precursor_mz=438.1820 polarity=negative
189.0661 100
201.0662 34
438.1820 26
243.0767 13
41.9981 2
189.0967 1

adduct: [M-H]-
neutral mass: 439.1896
formula: C27H25N3O3
precursor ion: C27H24N3O3-
fragments: 243.0767 C13H11N2O3-, 201.0662 C11H9N2O2-, 189.0661 C10H9N2O2-
smiles: Cc1cccc(N2C(=O)NC(CCC(=O)N3Cc4ccccc4-c4ccccc4C3)C2=O)c1
instrument: Orbitrap ID-X
collision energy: NCE 20
